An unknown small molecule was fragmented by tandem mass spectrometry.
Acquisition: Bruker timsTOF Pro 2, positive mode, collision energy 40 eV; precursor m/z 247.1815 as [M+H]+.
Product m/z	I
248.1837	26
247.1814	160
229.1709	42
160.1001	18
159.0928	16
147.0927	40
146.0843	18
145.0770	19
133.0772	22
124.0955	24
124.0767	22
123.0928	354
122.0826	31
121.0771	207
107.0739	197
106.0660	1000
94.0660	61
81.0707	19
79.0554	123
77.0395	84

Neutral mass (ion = [M+H]+): 247.1815 - 1.0073 = 246.1742 Da.
10 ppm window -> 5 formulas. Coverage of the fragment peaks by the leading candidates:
C12H23FN2O2 -0.5 ppm, 1%
C13H27O2P -2.6 ppm, 1%
C15H22N2O +4.1 ppm, 88%
C12H26N2OS -9.6 ppm, 1%
Assigning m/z 106.0660 as C7H8N+ works for C15H22N2O; the same peak has no subformula in C13H27O2P.
Fragment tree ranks C15H22N2O first (+4.1 ppm, RDBE 6).
Reading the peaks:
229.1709 C15H21N2+, loss of water (H2O)
147.0927 C9H11N2+, loss of C6H12O
123.0928 C7H11N2+, loss of C8H12O
121.0771 C7H9N2+, loss of C8H14O
107.0739 C7H9N+, loss of C8H14NO
106.0660 C7H8N+, loss of C8H15NO
94.0660 C6H8N+, loss of C9H15NO
79.0554 C6H7+, loss of C9H16N2O
77.0395 C6H5+, loss of C9H18N2O
Substructures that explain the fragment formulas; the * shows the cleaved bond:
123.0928 *NCc1ccc(C)nc1
121.0771 *NCc1ccc(C)nc1
107.0739 *Cc1ccc(C)nc1
106.0660 *Cc1ccc(C)nc1
Structure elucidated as Cc1ccc(CNC(=O)CCC2CCCC2)cn1; its formula is C15H22N2O.
